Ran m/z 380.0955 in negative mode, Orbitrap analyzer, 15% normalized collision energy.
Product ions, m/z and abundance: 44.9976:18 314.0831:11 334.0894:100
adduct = [M+HCOO]-
neutral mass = 335.0969
candidate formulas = C17H15F2NO4 (+1.1 ppm), C20H17NO2S (-2.1 ppm), C9H22FN3O5S2 (-3.6 ppm), C12H16ClF2N5O2 (+3.7 ppm); 34 CHNOPSFCl formulas within 5 ppm
formula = C17H15F2NO4
smiles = CC(O)(CNC(=O)c1ccc(F)cc1F)c1ccc2c(c1)OCO2
